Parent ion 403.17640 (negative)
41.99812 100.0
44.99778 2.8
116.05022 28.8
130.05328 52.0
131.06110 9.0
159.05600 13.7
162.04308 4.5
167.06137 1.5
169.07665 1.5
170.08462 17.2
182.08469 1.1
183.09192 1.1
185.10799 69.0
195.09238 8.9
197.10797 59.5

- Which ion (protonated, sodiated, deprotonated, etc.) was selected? [M+HCOO]-
- Which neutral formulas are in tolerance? C22H30S2 (-1.9 ppm), C18H27FO6 (-2.7 ppm), C16H27ClN4O3 (+2.9 ppm), C22H22N4O (-3.3 ppm); 28 CHNOPSFCl formulas within 5 ppm
- Give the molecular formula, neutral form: C22H22N4O
- Which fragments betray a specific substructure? 41.99812 = cyanate
- Enter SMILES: Cc1cc(C#N)ccc1C(=O)N1CCC(Cc2nc3ccccc3[nH]2)CC1
- Title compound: 4-{4-[(1H-1,3-benzodiazol-2-yl)methyl]piperidine-1-carbonyl}-3-methylbenzonitrile
- Which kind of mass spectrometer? Orbitrap ID-X
- Which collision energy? 60% (normalized)
